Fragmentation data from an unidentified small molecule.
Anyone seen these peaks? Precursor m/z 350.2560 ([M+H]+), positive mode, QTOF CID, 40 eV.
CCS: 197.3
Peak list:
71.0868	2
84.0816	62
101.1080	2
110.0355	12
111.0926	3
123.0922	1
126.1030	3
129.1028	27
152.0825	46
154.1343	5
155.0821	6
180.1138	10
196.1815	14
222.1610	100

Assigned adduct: [M+H]+. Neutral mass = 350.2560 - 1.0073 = 349.2487 Da.
Formula: C18H31N5O2, +2.7 ppm, RDBE 6 (one of 11 candidates at 10 ppm).
Fragments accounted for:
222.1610 C12H20N3O+, loss of C6H12N2O
196.1815 C11H22N3+, loss of C7H10N2O2
180.1138 C9H14N3O+, loss of C9H18N2O
152.0825 C7H10N3O+, loss of C11H22N2O
129.1028 C6H13N2O+, loss of C12H19N3O
110.0355 C4H4N3O+, loss of C14H28N2O
84.0816 C5H10N+, loss of C13H22N4O2
Cleaved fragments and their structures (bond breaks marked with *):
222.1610 *C(=O)Nc1cnn(CCC(C)C)c1C(C)C
196.1815 *Nc1cnn(CCC(C)C)c1C(C)C
152.0825 *C(=O)Nc1cnn(*)c1C(C)C
129.1028 *NC1CCCCNC1=O
Taken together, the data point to CC(C)CCn1ncc(NC(=O)NC2CCCCNC2=O)c1C(C)C (C18H31N5O2).
No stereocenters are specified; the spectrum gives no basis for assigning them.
